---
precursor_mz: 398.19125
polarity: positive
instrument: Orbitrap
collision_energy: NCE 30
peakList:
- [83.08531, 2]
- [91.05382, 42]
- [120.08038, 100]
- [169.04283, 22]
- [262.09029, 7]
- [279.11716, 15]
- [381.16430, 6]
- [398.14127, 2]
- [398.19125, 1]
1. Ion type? [M+H]+
2. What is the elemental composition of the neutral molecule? C22H27N3O2S
3. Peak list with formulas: 262.09029 C14H16NO2S+; 169.04283 C7H9N2OS+; 91.05382 C7H7+
4. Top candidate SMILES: NC(=O)c1c(NC(=O)C2CCCCC2)sc2c1CCN(Cc1ccccc1)C2
